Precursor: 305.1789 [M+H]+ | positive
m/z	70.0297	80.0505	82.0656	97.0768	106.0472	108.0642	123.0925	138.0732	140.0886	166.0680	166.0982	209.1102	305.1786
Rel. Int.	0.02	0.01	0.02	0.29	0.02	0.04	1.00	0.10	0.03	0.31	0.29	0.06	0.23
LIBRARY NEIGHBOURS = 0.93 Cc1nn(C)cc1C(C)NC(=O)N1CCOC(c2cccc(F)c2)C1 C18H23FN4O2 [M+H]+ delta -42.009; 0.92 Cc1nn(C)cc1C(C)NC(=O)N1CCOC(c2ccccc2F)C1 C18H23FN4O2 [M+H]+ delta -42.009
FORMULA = C13H22F2N4O2
FRAGMENTS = 209.1102 C8H15F2N2O2+, 166.0680 C6H10F2NO2+, 138.0732 C5H10F2NO+, 97.0768 C5H9N2+
SMILES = COCCN(CC(F)F)C(=O)NC(C)c1cn(C)nc1C
INSTRUMENT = Bruker timsTOF Pro 2
COLLISION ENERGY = stepped 20/40/60 eV
CCS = 169.5
